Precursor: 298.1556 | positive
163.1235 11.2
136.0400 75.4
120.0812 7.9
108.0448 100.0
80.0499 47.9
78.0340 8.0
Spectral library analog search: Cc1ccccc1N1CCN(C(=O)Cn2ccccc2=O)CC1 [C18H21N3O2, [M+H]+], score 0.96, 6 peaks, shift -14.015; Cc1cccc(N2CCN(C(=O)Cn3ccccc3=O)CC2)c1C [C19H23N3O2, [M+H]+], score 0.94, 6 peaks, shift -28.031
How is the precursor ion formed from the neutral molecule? [M+H]+
Formulas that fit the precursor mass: C12H22F3N3S (-1.1 ppm), C17H19N3O2 (+2.0 ppm), C15H24NO3P (-3.6 ppm), C11H21F2N3O4 (-5.7 ppm); 22 CHNOPSFCl formulas within 10 ppm
What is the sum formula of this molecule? C17H19N3O2
What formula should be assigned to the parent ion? C17H20N3O2+
Which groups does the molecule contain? amide; aniline nitrogen; benzene ring; pyridine; piperazine
Elucidated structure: O=C(Cn1ccccc1=O)N1CCN(c2ccccc2)CC1
Instrument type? Bruker timsTOF Pro 2
Which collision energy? 40 eV
CCS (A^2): 162.8
